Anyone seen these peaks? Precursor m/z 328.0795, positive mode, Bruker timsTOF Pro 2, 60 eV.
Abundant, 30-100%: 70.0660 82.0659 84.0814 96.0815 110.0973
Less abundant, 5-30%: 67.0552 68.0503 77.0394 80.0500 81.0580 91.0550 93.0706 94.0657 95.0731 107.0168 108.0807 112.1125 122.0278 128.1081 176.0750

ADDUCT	[M+H]+
FORMULA	C13H17N3O3S2
FRAGMENTS	110.0973 C7H12N+; 96.0815 C6H10N+; 84.0814 C5H10N+; 82.0659 C5H8N+; 70.0660 C4H8N+
GROUPS	sulfonamide; thiophene
NAME	2-{2-methyl-1-[3-(thiophen-2-yl)-1,2,4-oxadiazol-5-yl]propyl}-1lambda6,2-thiazolidine-1,1-dione
SMILES	CC(C)C(c1nc(-c2cccs2)no1)N1CCCS1(=O)=O
